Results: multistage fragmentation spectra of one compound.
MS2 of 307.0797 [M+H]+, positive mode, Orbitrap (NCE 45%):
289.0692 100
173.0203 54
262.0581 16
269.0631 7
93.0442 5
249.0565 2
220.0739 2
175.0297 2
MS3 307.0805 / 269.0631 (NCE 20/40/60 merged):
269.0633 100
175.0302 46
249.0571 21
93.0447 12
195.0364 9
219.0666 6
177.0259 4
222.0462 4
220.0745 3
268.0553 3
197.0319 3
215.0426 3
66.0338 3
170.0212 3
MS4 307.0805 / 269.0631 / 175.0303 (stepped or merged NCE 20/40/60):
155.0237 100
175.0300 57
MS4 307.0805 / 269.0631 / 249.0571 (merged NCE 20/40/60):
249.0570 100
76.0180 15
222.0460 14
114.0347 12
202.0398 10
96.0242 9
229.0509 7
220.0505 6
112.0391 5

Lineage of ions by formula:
C14H10F3N4O+, minus FH3O gives C14H7F2N4+, minus FH gives C14H6FN4+
{"formula": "C14H9F3N4O", "smiles": "O=C(Nc1cccn2cnnc12)c1cccc(C(F)(F)F)c1", "name": "N-{[1,2,4]TRIAZOLO[4,3-A]PYRIDIN-8-YL}-3-(TRIFLUOROMETHYL)BENZAMIDE"}
